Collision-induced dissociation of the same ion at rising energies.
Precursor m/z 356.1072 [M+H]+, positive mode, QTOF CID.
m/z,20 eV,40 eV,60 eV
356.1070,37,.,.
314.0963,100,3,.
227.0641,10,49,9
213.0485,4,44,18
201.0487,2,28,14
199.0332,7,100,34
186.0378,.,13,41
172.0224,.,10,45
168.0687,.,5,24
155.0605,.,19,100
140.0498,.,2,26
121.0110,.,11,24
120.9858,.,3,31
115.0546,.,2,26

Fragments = 314.0963 C16H16N3O2S+; 227.0641 C13H11N2S+; 213.0485 C12H9N2S+; 201.0487 C11H9N2S+; 199.0332 C11H7N2S+; 186.0378 C11H8NS+; 172.0224 C10H6NS+; 120.9858 C5HN2S+
Formula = C18H17N3O3S
Smiles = CC(=O)N1CC(OCC(=O)Nc2sc(-c3ccccc3)cc2C#N)C1
